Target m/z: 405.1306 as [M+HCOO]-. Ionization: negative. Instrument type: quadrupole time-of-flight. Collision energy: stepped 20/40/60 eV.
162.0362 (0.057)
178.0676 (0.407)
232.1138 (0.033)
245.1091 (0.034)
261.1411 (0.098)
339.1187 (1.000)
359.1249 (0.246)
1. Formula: C16H22F2N2O3S
2. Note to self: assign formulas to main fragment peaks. 359.1249 C16H21F2N2O3S-; 339.1187 C16H20FN2O3S-; 261.1411 C15H18FN2O-; 178.0676 C10H9FNO-; 162.0362 C9H5FNO-
3. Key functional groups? amide, sulfonamide, benzene ring, piperidine, aryl fluoride
4. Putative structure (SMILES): CC(CC(=O)NC1CCCN(S(C)(=O)=O)C1)c1ccc(F)cc1F
